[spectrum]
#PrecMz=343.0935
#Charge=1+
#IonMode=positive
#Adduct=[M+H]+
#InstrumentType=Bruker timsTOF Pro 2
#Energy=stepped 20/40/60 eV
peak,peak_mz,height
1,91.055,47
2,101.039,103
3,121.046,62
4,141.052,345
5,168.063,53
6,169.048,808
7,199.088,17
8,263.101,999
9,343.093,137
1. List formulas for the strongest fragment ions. 141.052 C8H7F2+
2. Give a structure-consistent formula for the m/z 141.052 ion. C8H7F2+
3. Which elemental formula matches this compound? C15H16F2N2O3S
4. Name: 5-[4-(1,1-difluoroethyl)phenyl]-3-(1-methanesulfonylcyclobutyl)-1,2,4-oxadiazole
5. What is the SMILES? CC(F)(F)c1ccc(-c2nc(C3(S(C)(=O)=O)CCC3)no2)cc1
